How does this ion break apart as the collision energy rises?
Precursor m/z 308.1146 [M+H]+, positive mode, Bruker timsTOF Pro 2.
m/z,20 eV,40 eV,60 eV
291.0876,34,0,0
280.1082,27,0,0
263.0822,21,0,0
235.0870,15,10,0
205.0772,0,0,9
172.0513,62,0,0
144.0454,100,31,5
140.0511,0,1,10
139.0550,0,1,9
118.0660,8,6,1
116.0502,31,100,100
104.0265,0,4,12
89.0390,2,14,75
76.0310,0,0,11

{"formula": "C16H13N5O2", "smiles": "NC(=O)c1cccc(NC(=O)c2ccccc2-n2ccnn2)c1", "name": "N-(3-carbamoylphenyl)-2-(1H-1,2,3-triazol-1-yl)benzamide"}
